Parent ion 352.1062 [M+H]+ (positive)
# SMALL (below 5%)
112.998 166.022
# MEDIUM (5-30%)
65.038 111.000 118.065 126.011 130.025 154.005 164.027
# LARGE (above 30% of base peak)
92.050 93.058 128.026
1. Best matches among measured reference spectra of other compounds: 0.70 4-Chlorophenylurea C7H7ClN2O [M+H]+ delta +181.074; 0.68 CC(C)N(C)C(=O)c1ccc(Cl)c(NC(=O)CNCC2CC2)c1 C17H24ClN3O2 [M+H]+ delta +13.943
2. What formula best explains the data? C16H18ClN3O4
3. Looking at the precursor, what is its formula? C16H19ClN3O4+
4. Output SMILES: CCCCN1C(=O)C(=O)N(CCC(=O)Nc2ccccc2Cl)C1=O
5. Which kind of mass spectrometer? Bruker timsTOF Pro 2
6. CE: 60 eV
7. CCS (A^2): 185.4
